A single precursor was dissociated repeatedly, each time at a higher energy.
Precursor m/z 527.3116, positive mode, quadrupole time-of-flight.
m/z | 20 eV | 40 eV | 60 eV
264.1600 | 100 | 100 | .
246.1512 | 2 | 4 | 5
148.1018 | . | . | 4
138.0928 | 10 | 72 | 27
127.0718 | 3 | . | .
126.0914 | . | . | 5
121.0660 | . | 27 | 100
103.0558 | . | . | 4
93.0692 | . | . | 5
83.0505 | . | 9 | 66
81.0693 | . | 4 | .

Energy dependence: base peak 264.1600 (C15H22NO3+) at low CE -> 121.0660 (C8H9O+) at high CE.
Ion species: [2M+H]+
Which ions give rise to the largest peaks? 264.1600 C15H22NO3+; 138.0928 C8H12NO+; 121.0660 C8H9O+; 83.0505 C5H7O+
Molecular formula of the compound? C15H21NO3
Which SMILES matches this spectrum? O=C(CC1CCOCC1)NCCc1cccc(O)c1
Name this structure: N-[2-(3-hydroxyphenyl)ethyl]-2-(oxan-4-yl)acetamide
